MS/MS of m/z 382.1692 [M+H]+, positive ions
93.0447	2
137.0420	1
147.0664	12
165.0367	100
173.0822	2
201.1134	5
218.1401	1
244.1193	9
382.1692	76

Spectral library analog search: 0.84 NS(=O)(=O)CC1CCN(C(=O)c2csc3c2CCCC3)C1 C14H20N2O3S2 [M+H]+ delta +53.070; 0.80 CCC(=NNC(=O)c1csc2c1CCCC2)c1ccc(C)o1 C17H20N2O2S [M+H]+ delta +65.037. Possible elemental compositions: C20H23N5OS (-1.1 ppm), C11H23N7O8 (+2.9 ppm), C16H26ClF2N3O3 (-3.0 ppm), C18H30Cl2FNO2 (-4.8 ppm); 39 CHNOPSFCl formulas within 5 ppm. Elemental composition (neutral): C20H23N5OS. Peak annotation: 244.1193 C12H14N5O+, 201.1134 C11H13N4+, 165.0367 C9H9OS+, 147.0664 C7H7N4+. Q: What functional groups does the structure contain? amide, pyridine, piperidine, thiophene. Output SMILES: O=C(NC1CCN(c2nnc3ccccn23)CC1)c1cc2c(s1)CCCC2. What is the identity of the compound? N-(1-{[1,2,4]TRIAZOLO[4,3-A]PYRIDIN-3-YL}PIPERIDIN-4-YL)-4,5,6,7-TETRAHYDRO-1-BENZOTHIOPHENE-2-CARBOXAMIDE. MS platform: Orbitrap ID-X. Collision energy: merged NCE 20/45/60.
